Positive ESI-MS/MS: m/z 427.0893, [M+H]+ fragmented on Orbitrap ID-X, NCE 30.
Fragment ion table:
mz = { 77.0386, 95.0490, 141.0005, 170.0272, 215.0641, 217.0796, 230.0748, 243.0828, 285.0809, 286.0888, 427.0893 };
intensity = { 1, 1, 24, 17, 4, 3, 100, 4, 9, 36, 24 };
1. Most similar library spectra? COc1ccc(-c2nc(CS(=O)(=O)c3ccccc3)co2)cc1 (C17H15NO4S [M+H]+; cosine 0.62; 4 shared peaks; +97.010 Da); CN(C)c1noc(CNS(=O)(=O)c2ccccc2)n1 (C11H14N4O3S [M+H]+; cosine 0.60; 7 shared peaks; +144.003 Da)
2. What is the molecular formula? C20H18N4O3S2
3. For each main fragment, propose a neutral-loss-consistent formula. 230.0748 C12H12N3S+; 170.0272 C7H8NO2S+; 141.0005 C6H5O2S+
4. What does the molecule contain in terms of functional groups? sulfonamide; benzene ring; thiazole
5. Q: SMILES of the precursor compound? CCc1nc(-c2cccc(-c3noc(CNS(=O)(=O)c4ccccc4)n3)c2)cs1
6. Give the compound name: N-({3-[3-(2-ETHYL-1,3-THIAZOL-4-YL)PHENYL]-1,2,4-OXADIAZOL-5-YL}METHYL)BENZENESULFONAMIDE
